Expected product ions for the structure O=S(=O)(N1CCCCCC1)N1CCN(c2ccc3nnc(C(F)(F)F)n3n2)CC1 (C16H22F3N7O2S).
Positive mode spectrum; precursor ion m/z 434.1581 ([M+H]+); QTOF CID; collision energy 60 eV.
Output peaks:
83.0616|0.40 [C4H7N2+]
98.0975|0.59 [C6H12N+]
135.0796|0.22
141.0272|0.48
149.0393|0.39
169.0335|0.72
189.0401|1.00
216.0513|0.62
217.0589|0.42
230.0660|0.91 [C8H7F3N5+]
244.0817|0.87 [C9H9F3N5+]
271.0922|0.50 [C10H10F3N6+]
